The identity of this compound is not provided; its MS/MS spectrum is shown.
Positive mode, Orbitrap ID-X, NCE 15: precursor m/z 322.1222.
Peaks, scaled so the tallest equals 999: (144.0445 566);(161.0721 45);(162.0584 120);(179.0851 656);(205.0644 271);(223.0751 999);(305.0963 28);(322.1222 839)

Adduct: [M+H]+
Formula: C15H19N3O3S
Smiles: NS(=O)(=O)CC1CCCN(C(=O)c2cc3ccccc3[nH]2)C1
